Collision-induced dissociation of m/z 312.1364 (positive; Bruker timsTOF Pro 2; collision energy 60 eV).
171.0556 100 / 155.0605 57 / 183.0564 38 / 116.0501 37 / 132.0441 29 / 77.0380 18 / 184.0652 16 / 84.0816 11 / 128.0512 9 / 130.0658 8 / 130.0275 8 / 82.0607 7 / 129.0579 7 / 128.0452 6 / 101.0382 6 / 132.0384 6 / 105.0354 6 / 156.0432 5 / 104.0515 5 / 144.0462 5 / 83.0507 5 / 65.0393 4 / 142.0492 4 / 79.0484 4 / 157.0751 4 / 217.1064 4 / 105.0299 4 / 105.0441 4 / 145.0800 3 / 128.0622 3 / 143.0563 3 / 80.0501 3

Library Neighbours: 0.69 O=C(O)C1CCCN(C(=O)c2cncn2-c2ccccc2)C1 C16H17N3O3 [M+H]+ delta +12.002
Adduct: [M+H]+
Neutral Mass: 311.1270
Formula: C17H17N3O3
Diagnostic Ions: 77.0380 = phenyl
Name: 2-(3-cyano-4-oxo-1,4-dihydroquinolin-1-yl)-N-[(oxolan-2-yl)methyl]acetamide
Smiles: N#Cc1cn(CC(=O)NCC2CCCO2)c2ccccc2c1=O
